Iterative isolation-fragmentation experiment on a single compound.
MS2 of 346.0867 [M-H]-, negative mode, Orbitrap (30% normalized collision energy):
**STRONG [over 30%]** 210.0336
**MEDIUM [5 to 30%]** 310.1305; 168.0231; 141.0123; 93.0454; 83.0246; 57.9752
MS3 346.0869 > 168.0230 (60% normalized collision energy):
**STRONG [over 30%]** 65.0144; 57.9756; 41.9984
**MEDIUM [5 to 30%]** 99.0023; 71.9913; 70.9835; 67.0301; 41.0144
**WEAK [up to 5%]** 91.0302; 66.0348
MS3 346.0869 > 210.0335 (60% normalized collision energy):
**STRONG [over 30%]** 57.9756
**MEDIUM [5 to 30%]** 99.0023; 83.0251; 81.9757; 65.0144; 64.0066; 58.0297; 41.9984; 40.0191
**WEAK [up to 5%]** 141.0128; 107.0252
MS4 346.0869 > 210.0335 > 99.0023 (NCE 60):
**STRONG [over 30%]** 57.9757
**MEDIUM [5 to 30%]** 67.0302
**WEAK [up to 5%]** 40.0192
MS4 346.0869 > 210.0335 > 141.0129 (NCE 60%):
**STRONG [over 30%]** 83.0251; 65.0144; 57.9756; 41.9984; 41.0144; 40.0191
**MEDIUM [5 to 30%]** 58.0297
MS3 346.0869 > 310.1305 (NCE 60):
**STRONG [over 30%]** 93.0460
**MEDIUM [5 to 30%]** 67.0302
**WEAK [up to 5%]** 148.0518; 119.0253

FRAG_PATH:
C16H16N3O4S- -(C10H10O3)-> C6H6N3OS-
C16H16N3O4S- -(C8H8O2)-> C8H8N3O2S- -(C5H5NO2)-> C3H3N2S-
C16H16N3O4S- -(C8H8O2)-> C8H8N3O2S- -(C3H3NO)-> C5H5N2OS-
Which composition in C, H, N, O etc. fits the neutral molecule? C16H17N3O4S. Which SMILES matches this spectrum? COc1ccc2c(c1)OCCN(C(=O)c1csc(NC(C)=O)n1)C2.
